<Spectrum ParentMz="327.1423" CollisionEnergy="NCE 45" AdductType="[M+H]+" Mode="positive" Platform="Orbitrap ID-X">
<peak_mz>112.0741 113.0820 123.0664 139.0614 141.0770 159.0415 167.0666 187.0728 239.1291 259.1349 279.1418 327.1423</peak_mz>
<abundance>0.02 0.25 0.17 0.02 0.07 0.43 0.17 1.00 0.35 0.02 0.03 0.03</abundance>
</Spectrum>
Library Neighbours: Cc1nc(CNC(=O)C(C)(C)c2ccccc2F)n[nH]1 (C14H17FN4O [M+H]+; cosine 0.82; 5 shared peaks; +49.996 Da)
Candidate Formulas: C14H28Cl2N2S (0.0 ppm), C15H17F3N4O (-1.3 ppm), C7H19ClF4N8 (-2.2 ppm), C12H18N6O5 (+3.5 ppm); 26 CHNOPSFCl formulas within 5 ppm
Formula: C15H17F3N4O
Smiles: n1(C)nc(NC(=O)C(C)(C)c2cccc(C(F)(F)F)c2)nc1C
